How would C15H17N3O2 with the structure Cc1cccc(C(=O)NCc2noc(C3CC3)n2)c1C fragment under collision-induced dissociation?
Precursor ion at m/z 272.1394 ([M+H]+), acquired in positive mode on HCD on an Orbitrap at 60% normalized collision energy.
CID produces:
30-100% at m/z 105.0701 [C8H9+].
5-30% at m/z 79.0543; 95.0493; 103.0544 [C8H7+]; 123.0807; 133.0652 [C9H9O+].
